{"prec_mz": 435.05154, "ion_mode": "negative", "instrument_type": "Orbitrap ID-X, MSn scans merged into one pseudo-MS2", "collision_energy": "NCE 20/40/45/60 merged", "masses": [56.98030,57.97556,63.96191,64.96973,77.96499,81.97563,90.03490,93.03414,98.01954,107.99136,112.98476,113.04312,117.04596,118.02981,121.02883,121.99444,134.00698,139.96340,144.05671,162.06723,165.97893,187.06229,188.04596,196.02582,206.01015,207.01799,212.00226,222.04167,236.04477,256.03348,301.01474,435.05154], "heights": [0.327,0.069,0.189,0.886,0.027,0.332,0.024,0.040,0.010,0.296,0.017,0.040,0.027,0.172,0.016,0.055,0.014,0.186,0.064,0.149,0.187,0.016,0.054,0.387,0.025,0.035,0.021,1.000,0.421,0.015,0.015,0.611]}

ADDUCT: [M-H]-
NEUTRAL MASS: 436.0585
PRECURSOR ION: C19H19N2O4S3-
FRAGMENTS: 222.04167 C11H12NS2-, 81.97563 C3NS-, 64.96973 HO2S-
FORMULA: C19H20N2O4S3
RDBE: 11
GROUPS: sulfonamide, benzene ring, thiophene, thiazole
SMILES: c1sc(-c2csc(S(=O)(=O)NCc3ccc4c(c3)OCO4)c2)nc1C(C)(C)C
NAME: N-[(2H-1,3-BENZODIOXOL-5-YL)METHYL]-4-(4-TERT-BUTYL-1,3-THIAZOL-2-YL)THIOPHENE-2-SULFONAMIDE
